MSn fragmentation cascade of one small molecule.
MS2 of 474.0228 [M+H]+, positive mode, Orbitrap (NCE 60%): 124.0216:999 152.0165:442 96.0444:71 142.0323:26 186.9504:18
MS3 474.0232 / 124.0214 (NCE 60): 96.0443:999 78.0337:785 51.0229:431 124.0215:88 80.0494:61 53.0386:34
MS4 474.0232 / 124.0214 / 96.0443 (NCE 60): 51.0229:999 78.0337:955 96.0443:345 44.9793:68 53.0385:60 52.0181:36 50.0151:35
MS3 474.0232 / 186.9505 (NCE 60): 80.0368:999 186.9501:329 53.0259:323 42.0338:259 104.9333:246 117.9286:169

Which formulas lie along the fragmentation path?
C19H17BrN5O3S+, minus C13H11BrN4O3 gives C6H6NS+
C19H17BrN5O3S+, minus C14H13N3O2S gives C5H4BrN2O+
FORMULA: C19H16BrN5O3S
SMILES: c1ccc(SCC(=O)NN=Cc2cccc(OC(=O)c3c(Br)cnn3C)c2)nc1
